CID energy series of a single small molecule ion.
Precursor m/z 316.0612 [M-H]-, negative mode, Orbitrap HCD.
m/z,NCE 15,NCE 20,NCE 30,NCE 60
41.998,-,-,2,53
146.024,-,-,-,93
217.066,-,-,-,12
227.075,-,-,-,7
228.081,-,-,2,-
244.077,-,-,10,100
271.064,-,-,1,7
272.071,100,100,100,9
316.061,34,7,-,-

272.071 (C18H10NO2-) dominates at low energy and 244.077 (C17H10NO-) at high energy.
{"fragments": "272.071 C18H10NO2-; 244.077 C17H10NO-; 146.024 C8H4NO2-; 41.998 CNO-", "formula": "C19H11NO4", "smiles": "O=C(O)c1cc2ccccc2cc1N1C(=O)c2ccccc2C1=O"}
